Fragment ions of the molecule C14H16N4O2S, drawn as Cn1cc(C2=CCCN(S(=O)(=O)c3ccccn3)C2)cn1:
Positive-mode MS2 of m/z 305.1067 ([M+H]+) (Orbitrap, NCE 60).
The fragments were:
ProductMz RelativeIntensity
80.049 14
83.060 21
94.065 14
95.060 30
96.044 33
133.076 36
134.071 30
134.084 15
135.092 100
148.087 30
162.103 85
163.110 55
